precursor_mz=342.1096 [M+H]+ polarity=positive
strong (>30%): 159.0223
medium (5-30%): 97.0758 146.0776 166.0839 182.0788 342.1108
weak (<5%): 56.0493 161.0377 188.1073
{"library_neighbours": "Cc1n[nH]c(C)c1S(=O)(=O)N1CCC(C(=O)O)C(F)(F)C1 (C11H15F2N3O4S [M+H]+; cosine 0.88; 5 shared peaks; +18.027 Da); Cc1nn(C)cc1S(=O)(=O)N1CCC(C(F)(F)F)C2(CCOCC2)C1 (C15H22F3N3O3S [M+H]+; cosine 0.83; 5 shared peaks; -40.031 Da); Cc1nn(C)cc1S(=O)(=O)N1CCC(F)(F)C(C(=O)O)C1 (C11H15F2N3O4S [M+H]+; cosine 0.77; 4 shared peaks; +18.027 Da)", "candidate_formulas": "C12H18F3N3O3S (+0.7 ppm), C11H17F2N3O7 (-3.3 ppm), C9H16F5N3O5 (+3.8 ppm); 36 CHNOPSFCl formulas within 5 ppm", "formula": "C12H18F3N3O3S", "fragments": "166.0839 C7H11F3N+; 159.0223 C5H7N2O2S+; 97.0758 C5H9N2+", "smiles": "Cc1c(S(=O)(=O)N2CCCC(O)(C(F)(F)F)CC2)cnn1C", "instrument": "Orbitrap ID-X", "collision_energy": "30% (normalized)"}
